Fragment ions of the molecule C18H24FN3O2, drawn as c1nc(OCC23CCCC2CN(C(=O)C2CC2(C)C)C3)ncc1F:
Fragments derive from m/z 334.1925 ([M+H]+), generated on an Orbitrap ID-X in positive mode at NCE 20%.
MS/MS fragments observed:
+++ >30%:
124.1118 [C8H14N+]; 220.1694 [C14H22NO+]; 238.1347 [C12H17FN3O+]; 334.1919 [C18H25FN3O2+]
++ 5-30%:
97.0646 [C6H9O+]; 150.0912 [C9H12NO+]; 264.1140 [C13H15FN3O2+]
